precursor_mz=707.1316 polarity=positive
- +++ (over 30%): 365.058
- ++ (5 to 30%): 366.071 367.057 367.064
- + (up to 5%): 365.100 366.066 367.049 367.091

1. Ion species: [2M+Na]+
2. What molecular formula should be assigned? C14H13ClF2N4O2
3. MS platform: Bruker timsTOF Pro 2
4. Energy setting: 20 eV
5. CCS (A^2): 244.4
